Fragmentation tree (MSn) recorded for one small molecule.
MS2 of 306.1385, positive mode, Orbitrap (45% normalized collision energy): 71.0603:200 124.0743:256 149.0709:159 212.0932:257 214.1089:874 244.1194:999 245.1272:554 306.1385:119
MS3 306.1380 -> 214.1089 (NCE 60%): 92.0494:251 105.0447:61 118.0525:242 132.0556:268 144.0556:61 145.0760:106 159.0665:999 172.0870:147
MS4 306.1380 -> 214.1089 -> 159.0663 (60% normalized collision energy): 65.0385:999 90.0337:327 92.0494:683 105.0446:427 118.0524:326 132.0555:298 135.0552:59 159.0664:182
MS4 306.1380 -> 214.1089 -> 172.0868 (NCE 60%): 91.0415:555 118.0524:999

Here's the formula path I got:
C14H20N5OS+ -(C3H8OS)-> C11H12N5+ -(C3H5N)-> C8H7N4+
C14H20N5OS+ -(C3H8OS)-> C11H12N5+ -(CH2N2)-> C10H10N3+
What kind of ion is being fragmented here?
[M+H]+
Give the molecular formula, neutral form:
C14H19N5OS
Compound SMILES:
CCSC(C)c1nc(N)nc(Nc2ccccc2OC)n1
